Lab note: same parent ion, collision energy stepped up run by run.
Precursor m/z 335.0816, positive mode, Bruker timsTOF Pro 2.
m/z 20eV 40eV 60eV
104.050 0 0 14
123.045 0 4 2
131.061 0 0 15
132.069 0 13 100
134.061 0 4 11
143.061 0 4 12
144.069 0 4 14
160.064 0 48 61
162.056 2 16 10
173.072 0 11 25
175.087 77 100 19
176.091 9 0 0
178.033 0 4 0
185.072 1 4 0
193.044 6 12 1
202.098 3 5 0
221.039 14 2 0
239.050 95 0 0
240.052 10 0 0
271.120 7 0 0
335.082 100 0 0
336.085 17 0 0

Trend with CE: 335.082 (C14H15N4O4S+) dominant early, 132.069 (C8H8N2+) dominant late.
- Which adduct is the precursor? [M+H]+
- List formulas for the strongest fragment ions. 239.050 C10H11N2O3S+; 221.039 C10H9N2O2S+; 193.044 C9H9N2OS+; 175.087 C10H11N2O+; 173.072 C10H9N2O+; 160.064 C9H8N2O+; 144.069 C9H8N2+; 143.061 C9H7N2+
- Determine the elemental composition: C14H14N4O4S
- What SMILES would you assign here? c1(S(=O)(=O)Cc2noc(C)n2)nccn1-c1cccc(OC)c1
